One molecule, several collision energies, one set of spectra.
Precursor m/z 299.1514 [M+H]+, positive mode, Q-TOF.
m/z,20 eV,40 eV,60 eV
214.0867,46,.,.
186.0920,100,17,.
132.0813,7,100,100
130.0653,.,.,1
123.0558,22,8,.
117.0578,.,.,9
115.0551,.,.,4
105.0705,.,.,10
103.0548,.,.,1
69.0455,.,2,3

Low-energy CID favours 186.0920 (C12H12NO+), whereas high-energy CID favours 132.0813 (C9H10N+).
State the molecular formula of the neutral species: C16H18N4O2
What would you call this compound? 2-[3-(1H-pyrazol-1-yl)propanoyl]-1,2,3,4-tetrahydroisoquinoline-1-carboxamide
Translate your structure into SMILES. NC(=O)C1c2ccccc2CCN1C(=O)CCn1cccn1
